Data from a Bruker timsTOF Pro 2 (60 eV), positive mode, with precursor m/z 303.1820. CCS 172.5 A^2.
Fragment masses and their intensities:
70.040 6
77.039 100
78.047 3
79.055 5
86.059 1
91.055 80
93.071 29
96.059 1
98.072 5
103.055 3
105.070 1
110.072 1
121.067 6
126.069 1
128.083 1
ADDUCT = [M+H]+
PRECURSOR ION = C16H23N4O2+
FORMULA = C16H22N4O2
SMILES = CCn1cnnc1C1CN(Cc2ccc(CO)cc2)CCO1
